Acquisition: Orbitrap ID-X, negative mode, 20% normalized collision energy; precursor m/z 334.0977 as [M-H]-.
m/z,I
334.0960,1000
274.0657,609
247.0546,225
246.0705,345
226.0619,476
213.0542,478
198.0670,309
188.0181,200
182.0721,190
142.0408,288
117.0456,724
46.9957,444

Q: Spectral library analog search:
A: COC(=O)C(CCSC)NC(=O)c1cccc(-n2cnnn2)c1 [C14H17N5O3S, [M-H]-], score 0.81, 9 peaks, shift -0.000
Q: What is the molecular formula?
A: C14H17N5O3S
Q: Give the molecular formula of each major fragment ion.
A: 46.9957 CH3S-
Q: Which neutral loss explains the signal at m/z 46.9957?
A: C13H13N5O3
Q: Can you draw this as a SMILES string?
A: COC(=O)C(CCSC)NC(=O)c1ccc(-n2cnnn2)cc1
